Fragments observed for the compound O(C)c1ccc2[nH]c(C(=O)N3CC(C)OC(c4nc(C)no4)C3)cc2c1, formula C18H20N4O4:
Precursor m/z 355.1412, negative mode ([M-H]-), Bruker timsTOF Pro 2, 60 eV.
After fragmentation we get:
131.0372   1000
132.0475   24
144.0436   41
156.0319   41
158.0240   42
169.0394   125
170.0479   180
214.0726   197
228.0928   32
